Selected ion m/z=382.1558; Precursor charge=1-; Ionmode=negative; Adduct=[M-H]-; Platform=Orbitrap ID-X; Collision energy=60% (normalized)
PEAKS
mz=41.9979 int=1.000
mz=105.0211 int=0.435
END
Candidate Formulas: C24H21N3O2 (-0.8 ppm), C14H27FN3O6P (+2.4 ppm), C18H27Cl2N5 (-3.3 ppm), C21H22FN3O3 (-3.8 ppm), C15H29NO8S (+4.4 ppm); 42 CHNOPSFCl formulas within 5 ppm
Formula: C24H21N3O2
Class: Indoles
Groups: amide; benzene ring; indole; furan
Smiles: O=C(NCCc1c[nH]c2ccccc12)c1cc2occc2n1Cc1ccccc1
